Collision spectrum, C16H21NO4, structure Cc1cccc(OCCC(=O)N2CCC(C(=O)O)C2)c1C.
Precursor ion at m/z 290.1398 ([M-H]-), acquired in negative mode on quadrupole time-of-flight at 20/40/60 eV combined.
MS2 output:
[70.0304,3]
[106.0427,3]
[119.0512,3]
[121.0660,100]
[124.0770,10]
[168.0668,46]
[290.1398,3]
